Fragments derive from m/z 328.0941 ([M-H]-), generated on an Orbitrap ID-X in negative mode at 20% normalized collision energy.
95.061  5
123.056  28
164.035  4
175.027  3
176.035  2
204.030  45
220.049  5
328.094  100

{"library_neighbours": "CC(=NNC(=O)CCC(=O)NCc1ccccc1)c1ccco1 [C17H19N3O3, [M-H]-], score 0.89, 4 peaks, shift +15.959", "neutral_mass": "329.1012", "candidate_formulas": "C16H15N3O5 (+0.6 ppm), C19H20ClNS (+2.7 ppm), C13H16FN3O6 (-2.8 ppm), C12H19F3NO4P (+3.0 ppm); 29 CHNOPSFCl formulas within 5 ppm", "formula": "C16H15N3O5", "fragments": "220.049 C10H8N2O4-; 204.030 C10H6NO4-; 164.035 C8H6NO3-; 123.056 C6H7N2O-; 95.061 C5H7N2-", "groups": "amide; benzene ring; furan", "smiles": "CC(=NNC(=O)CNC(=O)c1ccc2c(c1)OCO2)c1ccco1"}
